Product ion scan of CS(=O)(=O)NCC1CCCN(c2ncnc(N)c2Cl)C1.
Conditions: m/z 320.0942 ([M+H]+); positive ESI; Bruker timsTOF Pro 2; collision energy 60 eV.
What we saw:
big peaks: 129.009 / 157.028 / 177.114 [C9H13N4+] | mid-size peaks: 95.049 / 100.991 / 144.020 / 145.028 / 160.088 [C9H10N3+] / 171.044 / 175.099 [C9H11N4+] / 183.044 [C7H8ClN4+] / 211.075 [C9H12ClN4+]
